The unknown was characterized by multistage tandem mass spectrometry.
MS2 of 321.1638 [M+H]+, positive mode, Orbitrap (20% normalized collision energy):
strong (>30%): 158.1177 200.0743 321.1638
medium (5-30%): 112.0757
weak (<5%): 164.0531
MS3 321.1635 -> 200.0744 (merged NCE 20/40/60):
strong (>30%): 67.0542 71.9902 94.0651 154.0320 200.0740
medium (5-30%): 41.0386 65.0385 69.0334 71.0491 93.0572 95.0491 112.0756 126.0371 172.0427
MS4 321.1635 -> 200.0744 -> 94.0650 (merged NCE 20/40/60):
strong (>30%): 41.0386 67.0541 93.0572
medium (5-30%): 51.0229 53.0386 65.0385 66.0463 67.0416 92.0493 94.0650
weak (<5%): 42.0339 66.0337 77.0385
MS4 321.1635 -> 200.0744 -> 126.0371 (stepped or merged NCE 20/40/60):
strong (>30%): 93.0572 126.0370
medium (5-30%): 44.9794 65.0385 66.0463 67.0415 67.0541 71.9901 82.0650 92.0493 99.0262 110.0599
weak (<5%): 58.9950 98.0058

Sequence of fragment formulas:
C17H25N2O2S+ -(C8H11N)-> C9H14NO2S+ -(C3H6O2S)-> C6H8N+
C17H25N2O2S+ -(C8H11N)-> C9H14NO2S+ -(C3H6O2)-> C6H8NS+
What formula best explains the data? C17H24N2O2S. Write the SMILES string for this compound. CCOC(=O)C1CCCN(C(=S)Nc2cc(C)cc(C)c2)C1. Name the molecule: ethyl 1-[(3,5-dimethylanilino)carbothioyl]-3-piperidinecarboxylate.
